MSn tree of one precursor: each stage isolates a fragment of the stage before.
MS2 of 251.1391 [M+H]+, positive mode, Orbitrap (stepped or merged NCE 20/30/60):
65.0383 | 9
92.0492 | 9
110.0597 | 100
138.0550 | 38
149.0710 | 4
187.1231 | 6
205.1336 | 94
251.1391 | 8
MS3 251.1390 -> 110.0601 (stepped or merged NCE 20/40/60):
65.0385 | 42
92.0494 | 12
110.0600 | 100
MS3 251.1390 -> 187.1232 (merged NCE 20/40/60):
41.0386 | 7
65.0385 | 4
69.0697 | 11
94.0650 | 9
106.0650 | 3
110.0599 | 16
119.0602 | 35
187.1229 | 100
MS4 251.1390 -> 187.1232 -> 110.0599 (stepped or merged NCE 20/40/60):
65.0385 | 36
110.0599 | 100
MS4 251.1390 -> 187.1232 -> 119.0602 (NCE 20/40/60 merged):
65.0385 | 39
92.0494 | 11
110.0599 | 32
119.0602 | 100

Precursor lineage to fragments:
C13H19N2O3+ -(C7H11NO2)-> C6H8NO+
C13H19N2O3+ -(CH4O3)-> C12H15N2+ -(C5H8)-> C7H7N2+
formula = C13H18N2O3
smiles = Cc1cccnc1C(=O)NC(CC(C)C)C(=O)O
